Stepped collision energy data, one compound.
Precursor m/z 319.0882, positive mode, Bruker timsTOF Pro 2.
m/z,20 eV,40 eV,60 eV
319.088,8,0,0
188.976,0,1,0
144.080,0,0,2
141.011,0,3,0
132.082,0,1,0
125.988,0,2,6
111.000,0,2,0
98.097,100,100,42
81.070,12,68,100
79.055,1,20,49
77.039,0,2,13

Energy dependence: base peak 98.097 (C6H12N+) at low CE -> 81.070 (C6H9+) at high CE.
1. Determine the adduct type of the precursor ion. [M+H]+
2. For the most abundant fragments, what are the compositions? 98.097 C6H12N+, 81.070 C6H9+, 79.055 C6H7+, 77.039 C6H5+
3. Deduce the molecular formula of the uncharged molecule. C13H19ClN2O3S
4. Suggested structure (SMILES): COc1ccc(Cl)c(S(=O)(=O)NC2(CN)CCCC2)c1
